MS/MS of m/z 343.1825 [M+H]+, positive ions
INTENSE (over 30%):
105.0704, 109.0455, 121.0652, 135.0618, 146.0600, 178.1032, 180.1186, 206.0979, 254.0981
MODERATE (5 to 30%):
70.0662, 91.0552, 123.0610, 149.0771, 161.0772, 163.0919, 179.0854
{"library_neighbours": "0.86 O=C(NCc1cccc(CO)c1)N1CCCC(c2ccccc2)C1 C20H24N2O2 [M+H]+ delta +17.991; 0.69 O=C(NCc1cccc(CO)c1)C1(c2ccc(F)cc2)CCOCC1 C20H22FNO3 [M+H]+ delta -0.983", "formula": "C20H23FN2O2", "fragments": "254.0981 C16H13FNO+; 146.0600 C9H8NO+; 121.0652 C8H9O+; 109.0455 C7H6F+; 105.0704 C8H9+", "smiles": "O=C(NCc1cccc(CO)c1)N1CCCC1Cc1ccc(F)cc1", "instrument": "Bruker timsTOF Pro 2", "collision_energy": "40 eV", "ccs": "256.2"}
